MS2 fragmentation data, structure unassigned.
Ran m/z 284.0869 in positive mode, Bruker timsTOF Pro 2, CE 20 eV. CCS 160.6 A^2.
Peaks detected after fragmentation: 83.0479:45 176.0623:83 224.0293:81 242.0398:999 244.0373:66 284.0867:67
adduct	[M+H]+
formula	C12H14FN3O2S
smiles	CC(C)n1nccc1NS(=O)(=O)c1cccc(F)c1
